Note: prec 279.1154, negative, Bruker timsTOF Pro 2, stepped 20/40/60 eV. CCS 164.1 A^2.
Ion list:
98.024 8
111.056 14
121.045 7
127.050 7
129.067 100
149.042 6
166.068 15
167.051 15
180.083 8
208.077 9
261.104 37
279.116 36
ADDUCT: [M-H]-
NEUTRAL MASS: 280.1223
FRAGMENTS: 261.104 C14H14FN2O2-; 208.077 C14H10NO-; 166.068 C9H9FNO-; 129.067 C5H9N2O2-; 111.056 C5H7N2O-
FORMULA: C14H17FN2O3
GROUPS: amide, alcohol, benzene ring, pyrrolidine, aryl fluoride
SMILES: c1cc(F)ccc1CCC(=O)N1CC(O)CC1C(N)=O
